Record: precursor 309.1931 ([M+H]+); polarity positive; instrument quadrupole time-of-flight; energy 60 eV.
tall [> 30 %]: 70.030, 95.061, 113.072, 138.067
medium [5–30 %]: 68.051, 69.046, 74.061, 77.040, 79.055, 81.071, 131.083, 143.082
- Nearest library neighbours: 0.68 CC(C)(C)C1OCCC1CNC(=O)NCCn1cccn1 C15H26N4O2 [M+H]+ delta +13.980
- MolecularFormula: C15H24N4O3
- Which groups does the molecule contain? urea; pyrazole
- What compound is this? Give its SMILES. C1CC2(CCOCC2)OCCN1C(=O)NCCn1cccn1
